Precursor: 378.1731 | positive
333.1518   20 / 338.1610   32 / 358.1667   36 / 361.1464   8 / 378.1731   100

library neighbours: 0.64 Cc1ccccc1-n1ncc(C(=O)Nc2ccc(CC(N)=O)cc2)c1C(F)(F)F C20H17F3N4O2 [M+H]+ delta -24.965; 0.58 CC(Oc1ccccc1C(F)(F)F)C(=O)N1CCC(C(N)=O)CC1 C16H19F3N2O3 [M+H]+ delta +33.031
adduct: [M+H]+
formula: C18H21F2N5O2
precursor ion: C18H22F2N5O2+
rdbe: 10
smiles: CC(C)Cn1ncc(C(=O)Nc2ccc3c(c2)CCN3C(N)=O)c1C(F)F
instrument: Orbitrap ID-X
collision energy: NCE 15
